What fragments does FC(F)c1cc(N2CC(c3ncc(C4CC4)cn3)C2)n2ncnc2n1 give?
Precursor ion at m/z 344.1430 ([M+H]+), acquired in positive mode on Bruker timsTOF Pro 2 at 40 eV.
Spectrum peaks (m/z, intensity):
<mzs>147.093 159.093 198.060 344.144</mzs>
<intensities>5 13 100 10</intensities>
CCS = 185.2
